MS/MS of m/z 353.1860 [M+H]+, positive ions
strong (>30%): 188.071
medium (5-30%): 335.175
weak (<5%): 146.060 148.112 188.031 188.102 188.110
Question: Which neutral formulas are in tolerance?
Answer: C21H24N2O3 (+0.1 ppm), C13H28N4O5S (+1.9 ppm), C16H24F4N2O2 (+3.8 ppm), C14H21FN8O2 (+4.5 ppm); 22 CHNOPSFCl formulas within 5 ppm
Question: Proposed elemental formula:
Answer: C21H24N2O3
Question: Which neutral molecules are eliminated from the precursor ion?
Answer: H2O (water) to 335.175
Question: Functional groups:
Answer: amide, alcohol, benzene ring
Question: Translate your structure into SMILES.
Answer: CC(=O)N1CCc2cc(C(=O)NCC(O)c3cc(C)cc(C)c3)ccc21
Question: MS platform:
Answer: Orbitrap ID-X
Question: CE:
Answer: NCE 20%
